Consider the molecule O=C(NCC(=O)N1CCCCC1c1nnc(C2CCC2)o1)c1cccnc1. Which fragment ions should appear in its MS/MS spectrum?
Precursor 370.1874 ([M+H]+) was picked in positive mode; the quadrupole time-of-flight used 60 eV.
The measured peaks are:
78.0345 16 C5H4N+
84.0813 100 C5H10N+
97.0402 7 C4H5N2O+
106.0292 39 C6H4NO+
117.0450 2 C7H5N2+
125.0713 7 C6H9N2O+
135.0557 10 C7H7N2O+
CCS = 190.0
